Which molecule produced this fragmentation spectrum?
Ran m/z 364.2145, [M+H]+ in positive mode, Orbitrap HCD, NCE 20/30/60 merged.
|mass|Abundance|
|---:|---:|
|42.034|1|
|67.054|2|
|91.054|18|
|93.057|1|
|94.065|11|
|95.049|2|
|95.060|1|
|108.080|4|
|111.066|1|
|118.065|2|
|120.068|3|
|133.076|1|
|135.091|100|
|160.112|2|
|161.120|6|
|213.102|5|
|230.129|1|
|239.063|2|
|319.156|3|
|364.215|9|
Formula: C21H25N5O
Smiles: CCc1c(C(=O)NC2CCCc3nn(C)cc32)cnn1Cc1ccccc1
